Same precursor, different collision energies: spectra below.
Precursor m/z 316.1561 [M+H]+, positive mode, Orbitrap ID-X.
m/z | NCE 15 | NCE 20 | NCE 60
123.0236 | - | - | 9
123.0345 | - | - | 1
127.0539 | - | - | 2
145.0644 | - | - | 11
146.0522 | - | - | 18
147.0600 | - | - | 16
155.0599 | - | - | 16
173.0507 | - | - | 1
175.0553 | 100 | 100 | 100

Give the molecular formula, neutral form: C16H18FN5O. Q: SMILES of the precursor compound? CCCCn1nnnc1NCc1ccc(-c2ccc(F)cc2)o1.
